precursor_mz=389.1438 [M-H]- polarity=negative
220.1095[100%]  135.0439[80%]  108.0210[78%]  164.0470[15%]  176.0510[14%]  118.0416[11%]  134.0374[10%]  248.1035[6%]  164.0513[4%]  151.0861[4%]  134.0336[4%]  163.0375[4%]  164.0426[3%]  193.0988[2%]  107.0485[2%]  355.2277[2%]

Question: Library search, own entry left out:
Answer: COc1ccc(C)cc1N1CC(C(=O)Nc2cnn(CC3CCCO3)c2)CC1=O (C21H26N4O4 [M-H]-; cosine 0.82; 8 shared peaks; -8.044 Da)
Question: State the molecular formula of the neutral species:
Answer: C19H20F2N4O3
Question: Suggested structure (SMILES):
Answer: O=C(Nc1cnn(CC2CCCO2)c1)C1CC(=O)N(c2ccc(F)cc2F)C1
Question: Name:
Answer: 1-(2,4-difluorophenyl)-5-oxo-N-{1-[(oxolan-2-yl)methyl]-1H-pyrazol-4-yl}pyrrolidine-3-carboxamide
Question: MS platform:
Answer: Bruker timsTOF Pro 2
Question: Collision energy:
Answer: 60 eV
Question: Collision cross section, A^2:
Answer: 199.6
